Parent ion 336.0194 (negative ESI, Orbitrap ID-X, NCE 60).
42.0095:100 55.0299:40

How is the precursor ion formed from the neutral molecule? [M+Cl]-
Possible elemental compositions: C11H13Cl2N5O (+0.9 ppm), C8H9FN7O3P (+3.8 ppm), C15H4FN7 (-4.1 ppm); 30 CHNOPSFCl formulas within 5 ppm
Anyone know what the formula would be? C11H13Cl2N5O
What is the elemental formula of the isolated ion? C11H13Cl3N5O-
SMILES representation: CCOc1c(Cl)cc(Cl)cc1CNc1nnnn1C
